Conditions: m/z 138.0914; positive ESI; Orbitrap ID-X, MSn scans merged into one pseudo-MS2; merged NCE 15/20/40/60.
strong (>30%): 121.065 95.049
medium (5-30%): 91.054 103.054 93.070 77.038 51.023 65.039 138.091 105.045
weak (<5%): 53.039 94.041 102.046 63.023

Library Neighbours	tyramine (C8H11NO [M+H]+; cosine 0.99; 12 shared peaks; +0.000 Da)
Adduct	[M+H]+
Formula	C8H11NO
Neutral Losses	H3N (ammonia) to 121.065
Diagnostic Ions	91.054 = benzyl/tropylium; 77.038 = phenyl
Class	Benzene and substituted derivatives / Phenethylamines
Groups	phenol, primary amine, benzene ring
Name	m-Tyramine
Smiles	c1ccc(CCN)cc1O
